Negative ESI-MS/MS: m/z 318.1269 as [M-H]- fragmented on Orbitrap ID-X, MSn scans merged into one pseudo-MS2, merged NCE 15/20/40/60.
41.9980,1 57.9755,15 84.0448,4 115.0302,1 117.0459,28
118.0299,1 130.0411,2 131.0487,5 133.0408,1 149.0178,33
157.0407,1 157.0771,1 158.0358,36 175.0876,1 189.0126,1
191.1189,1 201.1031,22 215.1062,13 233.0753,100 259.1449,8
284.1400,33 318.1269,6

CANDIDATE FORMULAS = C13H19F2N3O4 (-0.6 ppm), C11H22ClN7S (-1.3 ppm), C16H21N3O2S (-4.0 ppm); 21 CHNOPSFCl formulas within 5 ppm
FORMULA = C16H21N3O2S
NAME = N-({4-[(3-methylbutanoyl)amino]phenyl}carbamothioyl)cyclopropanecarboxamide
SMILES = CC(C)CC(=O)Nc1ccc(NC(=S)NC(=O)C2CC2)cc1
